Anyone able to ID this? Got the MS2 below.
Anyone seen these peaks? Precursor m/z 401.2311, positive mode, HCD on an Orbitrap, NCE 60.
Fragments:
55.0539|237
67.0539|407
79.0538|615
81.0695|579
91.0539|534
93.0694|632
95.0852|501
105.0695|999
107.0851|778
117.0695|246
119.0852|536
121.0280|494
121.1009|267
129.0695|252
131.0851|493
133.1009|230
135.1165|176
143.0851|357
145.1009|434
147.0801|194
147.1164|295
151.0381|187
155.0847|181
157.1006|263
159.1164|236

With [M+H]+ as the ion type, we get M = 401.2311 - 1.0073 = 400.2238.
With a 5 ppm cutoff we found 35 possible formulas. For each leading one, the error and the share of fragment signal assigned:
C24H32O5 -2.9 ppm, 100%
C20H28N6O3 +3.8 ppm, 100%
C17H32N6O3S -4.6 ppm, 100%
Fragment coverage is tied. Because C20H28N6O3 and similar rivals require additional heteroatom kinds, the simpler C24H32O5 is chosen (-2.9 ppm; RDBE 9).
Breaking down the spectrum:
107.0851 C8H11+, loss of C16H22O5
105.0695 C8H9+, loss of C16H24O5
93.0694 C7H9+, loss of C17H24O5
81.0695 C6H9+, loss of C18H24O5
79.0538 C6H7+, loss of C18H26O5
Any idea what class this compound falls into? Lipids and lipid-like molecules / Steroids and steroid derivatives
Identified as Desacetylcinobufagin (C24H32O5); SMILES: CC12CCC(O)CC1CCC1C2CCC2(C)C(c3ccc(=O)oc3)C(O)C3OC132
